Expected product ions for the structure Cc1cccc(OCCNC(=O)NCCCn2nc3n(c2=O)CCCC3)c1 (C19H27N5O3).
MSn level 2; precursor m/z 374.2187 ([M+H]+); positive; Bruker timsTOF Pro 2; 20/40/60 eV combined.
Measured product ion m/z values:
tall, over 30%: 152.0907	180.1142 [C9H14N3O+]	223.1202 [C10H15N4O2+]. medium, 5 to 30%: 197.1405 [C9H17N4O+]	374.2194 [C19H28N5O3+]. short, up to 5%: 82.0658	178.0985 [C9H12N3O+].
